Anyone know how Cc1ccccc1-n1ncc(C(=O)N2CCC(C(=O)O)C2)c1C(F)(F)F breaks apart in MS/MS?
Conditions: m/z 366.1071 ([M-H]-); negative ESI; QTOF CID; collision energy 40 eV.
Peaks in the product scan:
96.084 26; 106.066 139; 155.062 163; 158.040 206; 168.098 34; 168.105 29; 191.120 24; 198.053 94; 225.065 1000
